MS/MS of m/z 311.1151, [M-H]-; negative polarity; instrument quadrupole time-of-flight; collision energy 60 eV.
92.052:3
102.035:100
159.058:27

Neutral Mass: 312.1222
Candidate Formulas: C16H16N4O3 (+0.4 ppm), C9H16N10OS (-1.8 ppm), C13H26Cl2N2S (+9.6 ppm); 42 CHNOPSFCl formulas within 10 ppm
Formula: C16H16N4O3
Smiles: c1ccc2nc(CNC(=O)NCc3ccco3)n(C)c(=O)c2c1
